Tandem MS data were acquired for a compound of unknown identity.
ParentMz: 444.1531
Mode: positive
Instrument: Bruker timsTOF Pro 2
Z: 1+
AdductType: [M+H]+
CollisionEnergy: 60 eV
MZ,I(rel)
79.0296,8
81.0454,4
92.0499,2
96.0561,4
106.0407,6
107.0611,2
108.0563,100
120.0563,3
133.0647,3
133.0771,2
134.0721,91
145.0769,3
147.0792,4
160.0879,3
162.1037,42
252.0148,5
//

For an [M+H]+ ion, the uncharged species has mass 444.1531 - 1.0073 = 443.1458 Da.
Mass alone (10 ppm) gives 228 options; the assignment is C21H25N5O2S2, error +1.9 ppm, RDBE 12.
The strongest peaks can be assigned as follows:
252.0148 C11H10NO2S2+, loss of C10H16N4
162.1037 C9H12N3+, loss of C12H14N2O2S2
160.0879 C9H10N3+, loss of C12H16N2O2S2
134.0721 C7H8N3+, loss of C14H18N2O2S2
108.0563 C5H6N3+, loss of C16H20N2O2S2
106.0407 C5H4N3+, loss of C16H22N2O2S2
96.0561 C4H6N3+, loss of C17H20N2O2S2
81.0454 C4H5N2+, loss of C17H21N3O2S2
79.0296 C4H3N2+, loss of C17H23N3O2S2
Structural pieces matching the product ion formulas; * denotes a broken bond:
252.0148 *Cc1csc(-c2ccc(S(C)(=O)=O)cc2)n1
162.1037 *C1CCN(c2ncccn2)CC1
160.0879 *C1CCN(c2ncccn2)CC1
96.0561 *N(*)c1ncccn1
Formula C21H25N5O2S2 - structure CN(Cc1csc(-c2ccc(S(C)(=O)=O)cc2)n1)C1CCN(c2ncccn2)CC1.
